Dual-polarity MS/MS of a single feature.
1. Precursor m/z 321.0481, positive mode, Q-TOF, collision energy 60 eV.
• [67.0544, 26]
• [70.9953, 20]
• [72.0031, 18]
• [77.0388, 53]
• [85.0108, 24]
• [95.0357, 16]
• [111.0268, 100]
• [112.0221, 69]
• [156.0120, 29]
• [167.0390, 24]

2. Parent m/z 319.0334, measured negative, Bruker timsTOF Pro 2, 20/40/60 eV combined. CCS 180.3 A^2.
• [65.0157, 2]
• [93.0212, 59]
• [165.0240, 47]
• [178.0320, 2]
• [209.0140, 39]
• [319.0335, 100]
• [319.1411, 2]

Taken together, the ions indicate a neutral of 320.0408 from 321.0481 as [M+H]+, 320.0407 from 319.0334 as [M-H]-.
Q: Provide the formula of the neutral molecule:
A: C13H12N4O2S2
Q: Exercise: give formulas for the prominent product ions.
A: from the [M-H]- precursor, 209.0140 C7H5N4O2S-; 165.0240 C6H5N4S-
Q: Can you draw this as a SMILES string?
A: Cc1nc(-c2nnc[nH]2)sc1C(=O)OCCc1cccs1
